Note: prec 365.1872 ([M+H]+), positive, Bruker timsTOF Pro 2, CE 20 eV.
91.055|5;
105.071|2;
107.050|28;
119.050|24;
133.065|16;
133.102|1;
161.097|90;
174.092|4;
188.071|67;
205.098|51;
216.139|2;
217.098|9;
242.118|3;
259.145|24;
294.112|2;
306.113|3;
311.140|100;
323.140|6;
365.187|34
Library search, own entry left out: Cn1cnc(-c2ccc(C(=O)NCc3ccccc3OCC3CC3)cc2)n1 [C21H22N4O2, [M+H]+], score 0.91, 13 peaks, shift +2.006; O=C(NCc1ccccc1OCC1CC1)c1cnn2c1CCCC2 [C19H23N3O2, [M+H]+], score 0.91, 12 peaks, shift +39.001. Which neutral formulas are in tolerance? C20H29O4P (-1.2 ppm), C22H24N2O3 (+3.4 ppm), C22H24F4 (-4.1 ppm); 58 CHNOPSFCl formulas within 10 ppm. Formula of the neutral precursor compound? C22H24N2O3. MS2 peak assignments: 311.140 C18H19N2O3+, 205.098 C11H13N2O2+, 188.071 C11H10NO2+, 161.097 C11H13O+, 107.050 C7H7O+. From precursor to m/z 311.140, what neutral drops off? C4H6. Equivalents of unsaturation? 12. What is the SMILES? CC1(C)C(=O)Nc2cc(C(=O)NCc3ccccc3OCC3CC3)ccc21.
